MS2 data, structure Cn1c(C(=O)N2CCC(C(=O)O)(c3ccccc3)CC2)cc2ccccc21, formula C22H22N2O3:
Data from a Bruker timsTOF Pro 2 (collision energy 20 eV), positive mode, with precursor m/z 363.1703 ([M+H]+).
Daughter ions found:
158.061 100 C10H8NO+
160.113 11 C11H14N+
186.092 5 C12H12NO+
188.107 5 C12H14NO+
204.102 27 C12H14NO2+
232.097 83 C13H14NO3+
317.165 6 C21H21N2O+
363.170 38 C22H23N2O3+
